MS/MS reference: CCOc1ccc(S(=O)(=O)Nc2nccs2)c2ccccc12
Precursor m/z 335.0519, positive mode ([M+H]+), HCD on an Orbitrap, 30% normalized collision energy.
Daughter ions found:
BIG PEAKS at m/z 187.075, 189.091, 171.080, 235.042, 159.044.
MID-SIZE PEAKS at m/z 172.088, 147.044.
SMALL PEAKS at m/z 335.051, 161.060, 199.086, 162.963, 271.090.
